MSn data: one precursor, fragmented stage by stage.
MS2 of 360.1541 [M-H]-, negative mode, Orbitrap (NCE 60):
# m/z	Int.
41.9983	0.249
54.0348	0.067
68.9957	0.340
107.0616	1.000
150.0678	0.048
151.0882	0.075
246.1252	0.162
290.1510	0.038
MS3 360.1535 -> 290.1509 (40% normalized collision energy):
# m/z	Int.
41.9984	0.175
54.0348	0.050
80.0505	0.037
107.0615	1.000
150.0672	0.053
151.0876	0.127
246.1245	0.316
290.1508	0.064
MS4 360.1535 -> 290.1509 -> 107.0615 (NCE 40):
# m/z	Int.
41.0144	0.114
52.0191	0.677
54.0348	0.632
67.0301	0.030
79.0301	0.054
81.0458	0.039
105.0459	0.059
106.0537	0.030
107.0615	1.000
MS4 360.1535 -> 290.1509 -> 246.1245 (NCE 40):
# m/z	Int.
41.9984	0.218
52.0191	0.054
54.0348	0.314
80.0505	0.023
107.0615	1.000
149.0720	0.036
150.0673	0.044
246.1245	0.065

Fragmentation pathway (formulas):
C16H21F3N3O3- -(CHF3)-> C15H20N3O3- -(C9H13NO3)-> C6H7N2-
C16H21F3N3O3- -(CHF3)-> C15H20N3O3- -(C2H4O)-> C13H16N3O2-
Question: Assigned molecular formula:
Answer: C16H22F3N3O3
Question: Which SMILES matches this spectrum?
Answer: CC1Cc2c(C(=O)NC3CCC(O)(C(F)(F)F)CC3)n[nH]c2C(C)O1
